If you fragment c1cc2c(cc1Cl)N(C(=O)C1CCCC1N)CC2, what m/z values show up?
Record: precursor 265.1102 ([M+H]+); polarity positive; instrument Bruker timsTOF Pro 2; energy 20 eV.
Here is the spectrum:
84.0819 9 C5H10N+
95.0505 2 C6H7O+
112.0768 55 C6H10NO+
154.0427 100 C8H9ClN+
180.0217 7 C9H7ClNO+
248.0845 32 C14H15ClNO+
265.1113 27 C14H18ClN2O+
